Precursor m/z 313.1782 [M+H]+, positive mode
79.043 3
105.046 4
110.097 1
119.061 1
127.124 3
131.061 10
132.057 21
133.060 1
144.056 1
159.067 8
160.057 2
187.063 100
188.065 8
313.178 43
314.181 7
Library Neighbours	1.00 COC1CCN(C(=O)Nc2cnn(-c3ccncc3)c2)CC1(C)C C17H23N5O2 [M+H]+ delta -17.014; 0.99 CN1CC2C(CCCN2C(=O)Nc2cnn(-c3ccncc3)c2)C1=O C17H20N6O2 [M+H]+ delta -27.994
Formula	C16H20N6O
Smiles	NC1CN(C(=O)Nc2cnn(-c3ccncc3)c2)CC12CCC2
Instrument	Bruker timsTOF Pro 2
Collision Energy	stepped 20/40/60 eV
Ccs	187.0
